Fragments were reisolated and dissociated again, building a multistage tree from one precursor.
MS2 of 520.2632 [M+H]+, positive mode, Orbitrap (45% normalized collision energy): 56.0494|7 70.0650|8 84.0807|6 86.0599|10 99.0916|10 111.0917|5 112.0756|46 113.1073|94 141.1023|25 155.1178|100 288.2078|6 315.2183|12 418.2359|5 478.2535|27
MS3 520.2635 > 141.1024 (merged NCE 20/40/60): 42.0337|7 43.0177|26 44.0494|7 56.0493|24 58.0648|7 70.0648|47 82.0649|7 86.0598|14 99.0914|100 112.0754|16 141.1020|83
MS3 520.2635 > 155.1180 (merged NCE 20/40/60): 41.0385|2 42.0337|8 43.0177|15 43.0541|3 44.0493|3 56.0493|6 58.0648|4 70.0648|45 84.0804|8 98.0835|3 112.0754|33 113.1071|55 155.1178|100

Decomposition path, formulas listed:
C25H33F3N7O2+ -(C18H20F3N5O)-> C7H13N2O+
C25H33F3N7O2+ -(C17H18F3N5O)-> C8H15N2O+
Q: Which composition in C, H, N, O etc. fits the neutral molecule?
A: C25H32F3N7O2
Q: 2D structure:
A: CC(=O)N1CCN(CCOc2ccc(C3CCN(C4=Nn5c(nnc5C(F)(F)F)CC4)CC3)cc2)CC1
